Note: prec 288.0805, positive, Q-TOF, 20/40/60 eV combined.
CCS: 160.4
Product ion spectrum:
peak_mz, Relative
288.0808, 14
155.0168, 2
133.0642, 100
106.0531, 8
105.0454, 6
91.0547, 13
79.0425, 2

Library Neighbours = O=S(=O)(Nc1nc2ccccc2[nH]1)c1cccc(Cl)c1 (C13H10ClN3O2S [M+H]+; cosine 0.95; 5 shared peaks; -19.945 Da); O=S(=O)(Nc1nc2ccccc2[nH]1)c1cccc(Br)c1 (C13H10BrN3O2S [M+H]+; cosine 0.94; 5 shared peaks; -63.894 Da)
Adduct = [M+H]+
Neutral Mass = 287.0728
Candidate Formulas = C14H13N3O2S (+1.3 ppm), C11H14FN3O3S (-2.7 ppm), C6H18ClN7S2 (-7.5 ppm); 42 CHNOPSFCl formulas within 10 ppm
Formula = C14H13N3O2S
Smiles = N(c1nc2ccccc2[nH]1)S(=O)(=O)c1ccccc1C
